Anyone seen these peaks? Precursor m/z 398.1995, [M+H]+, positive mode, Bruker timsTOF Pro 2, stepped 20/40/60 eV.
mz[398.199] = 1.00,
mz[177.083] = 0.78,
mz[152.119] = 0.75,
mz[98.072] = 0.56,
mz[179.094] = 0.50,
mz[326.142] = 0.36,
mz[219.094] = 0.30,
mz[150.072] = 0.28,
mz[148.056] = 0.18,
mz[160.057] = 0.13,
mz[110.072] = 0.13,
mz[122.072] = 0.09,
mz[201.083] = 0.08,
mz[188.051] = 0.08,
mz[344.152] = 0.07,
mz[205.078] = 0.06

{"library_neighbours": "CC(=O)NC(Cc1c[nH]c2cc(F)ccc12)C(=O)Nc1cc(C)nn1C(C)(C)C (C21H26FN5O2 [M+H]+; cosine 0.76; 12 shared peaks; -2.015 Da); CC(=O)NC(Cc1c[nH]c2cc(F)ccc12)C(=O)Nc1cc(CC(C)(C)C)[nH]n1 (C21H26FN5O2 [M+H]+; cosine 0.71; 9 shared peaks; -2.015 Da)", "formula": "C21H24FN5O2", "rdbe": "12", "smiles": "CC(=O)NC(Cc1c[nH]c2cc(F)ccc12)C(=O)Nc1c(C)cnn1CC1CC1", "name": "N-[1-(cyclopropylmethyl)-4-methyl-1H-pyrazol-5-yl]-2-acetamido-3-(6-fluoro-1H-indol-3-yl)propanamide"}
